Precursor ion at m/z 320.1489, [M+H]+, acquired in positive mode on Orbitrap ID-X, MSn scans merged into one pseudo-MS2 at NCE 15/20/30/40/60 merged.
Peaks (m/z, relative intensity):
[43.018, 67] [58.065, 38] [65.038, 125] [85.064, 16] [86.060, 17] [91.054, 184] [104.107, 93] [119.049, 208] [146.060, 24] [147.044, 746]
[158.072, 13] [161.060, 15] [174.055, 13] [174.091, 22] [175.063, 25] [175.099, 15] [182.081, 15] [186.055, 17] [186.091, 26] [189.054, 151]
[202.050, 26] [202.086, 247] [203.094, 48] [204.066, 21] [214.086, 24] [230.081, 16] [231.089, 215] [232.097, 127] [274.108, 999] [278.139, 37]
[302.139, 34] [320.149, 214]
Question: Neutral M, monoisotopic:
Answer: 319.1420
Question: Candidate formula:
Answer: C17H21NO5
Question: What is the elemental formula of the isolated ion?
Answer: C17H22NO5+
Question: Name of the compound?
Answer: 4-acetyl-1-(3-ethoxypropyl)-3-hydroxy-5-(4-hydroxyphenyl)-1,5-dihydro-2H-pyrrol-2-one
Question: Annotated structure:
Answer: CCOCCCN1C(=O)C(O)=C(C(C)=O)C1c1ccc(O)cc1
